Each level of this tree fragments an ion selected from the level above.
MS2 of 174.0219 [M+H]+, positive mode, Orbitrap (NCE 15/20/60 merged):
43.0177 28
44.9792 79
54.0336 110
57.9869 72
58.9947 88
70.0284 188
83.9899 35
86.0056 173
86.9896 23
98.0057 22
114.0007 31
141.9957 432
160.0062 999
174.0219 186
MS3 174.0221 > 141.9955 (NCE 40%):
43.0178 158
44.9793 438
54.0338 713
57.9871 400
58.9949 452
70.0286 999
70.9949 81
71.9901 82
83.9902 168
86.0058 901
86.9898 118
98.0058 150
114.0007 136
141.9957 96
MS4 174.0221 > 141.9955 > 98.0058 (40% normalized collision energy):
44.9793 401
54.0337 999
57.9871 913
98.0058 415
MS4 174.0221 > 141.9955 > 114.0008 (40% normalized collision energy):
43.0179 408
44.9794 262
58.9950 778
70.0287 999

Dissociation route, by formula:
C6H8NO3S+ -(CH4O)-> C5H4NO2S+ -(CO2)-> C4H4NS+
C6H8NO3S+ -(CH4O)-> C5H4NO2S+ -(CO)-> C4H4NOS+
- What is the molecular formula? C6H7NO3S
- Connectivity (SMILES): COCc1ncc(C(=O)O)s1
